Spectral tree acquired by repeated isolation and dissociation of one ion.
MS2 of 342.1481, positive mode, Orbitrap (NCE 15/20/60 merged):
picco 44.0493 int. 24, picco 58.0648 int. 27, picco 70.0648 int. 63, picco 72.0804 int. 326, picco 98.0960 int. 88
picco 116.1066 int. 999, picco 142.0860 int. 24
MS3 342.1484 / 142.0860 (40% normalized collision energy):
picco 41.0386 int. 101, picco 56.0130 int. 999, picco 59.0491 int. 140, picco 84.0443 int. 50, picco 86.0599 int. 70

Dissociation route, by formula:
C15H24N3O4S+, minus C8H12N2O2S gives C7H12NO2+
Fragmented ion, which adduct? [M+H]+. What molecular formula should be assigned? C15H23N3O4S. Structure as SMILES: CC1CN(C(=O)NCc2cccc(NS(C)(=O)=O)c2)CCCO1. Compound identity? N-[(3-methanesulfonamidophenyl)methyl]-2-methyl-1,4-oxazepane-4-carboxamide.
